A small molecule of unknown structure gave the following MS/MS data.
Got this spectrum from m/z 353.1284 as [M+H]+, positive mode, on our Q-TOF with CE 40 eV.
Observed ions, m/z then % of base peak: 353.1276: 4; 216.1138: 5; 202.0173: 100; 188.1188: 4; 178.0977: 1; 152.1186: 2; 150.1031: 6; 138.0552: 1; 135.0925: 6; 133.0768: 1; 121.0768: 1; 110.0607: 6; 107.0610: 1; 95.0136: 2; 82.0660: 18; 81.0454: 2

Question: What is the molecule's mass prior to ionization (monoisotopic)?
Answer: 352.1205
Question: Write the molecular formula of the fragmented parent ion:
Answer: C15H21N4O4S+
Question: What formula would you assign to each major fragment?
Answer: 202.0173 C7H8NO4S+, 110.0607 C6H8NO+, 82.0660 C5H8N+
Question: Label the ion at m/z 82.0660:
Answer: C5H8N+
Question: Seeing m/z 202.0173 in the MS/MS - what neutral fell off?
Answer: C8H13N3
Question: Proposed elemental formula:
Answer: C15H20N4O4S
Question: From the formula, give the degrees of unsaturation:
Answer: 8
Question: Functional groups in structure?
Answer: amide, sulfonamide, piperidine, furan, pyrazole
Question: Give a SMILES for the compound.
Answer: CN(C)S(=O)(=O)c1cc(C(=O)N2CCCC(c3ccn[nH]3)C2)co1
